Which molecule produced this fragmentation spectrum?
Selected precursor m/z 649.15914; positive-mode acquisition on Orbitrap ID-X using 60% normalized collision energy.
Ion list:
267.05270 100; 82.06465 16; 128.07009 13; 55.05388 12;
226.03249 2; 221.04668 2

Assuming [M+H]+, what neutral mass results? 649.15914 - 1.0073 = 648.1519 Da.
My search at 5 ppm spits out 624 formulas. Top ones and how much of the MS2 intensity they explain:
C26H35Cl2N4O9P 0.0 ppm, 100%
C23H32N6O12S2 -0.2 ppm, 100%
C34H24F4N2O7 -0.2 ppm, 100%
C32H21FN8O7 +0.2 ppm, 100%
C29H34Cl2N6O3S2 +1.2 ppm, 100%
Both C29H34Cl2N6O3S2 and C23H32N6O12S2 account for the product ions equally. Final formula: C29H34Cl2N6O3S2 (+1.2 ppm, RDBE 15).
Subformula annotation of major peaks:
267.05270 C12H12ClN2O3+, loss of C17H23ClN4S2
128.07009 C6H10NO2+, loss of C23H25Cl2N5OS2
82.06465 C5H8N+, loss of C24H27Cl2N5O3S2
55.05388 C4H7+, loss of C25H28Cl2N6O3S2
Fragment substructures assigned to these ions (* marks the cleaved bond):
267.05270 *C(=O)c1cnc(N2CCC(C(=O)O)CC2)c(Cl)c1
128.07009 *N1CCC(C(=O)O)CC1
82.06465 *C1CCN(*)CC1
Pretty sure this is Avatrombopag, C29H34Cl2N6O3S2, SMILES O=C(Nc1nc(-c2cc(Cl)cs2)c(N2CCN(C3CCCCC3)CC2)s1)c1cnc(N2CCC(C(=O)O)CC2)c(Cl)c1.
What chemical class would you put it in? Diazinanes / Piperazines
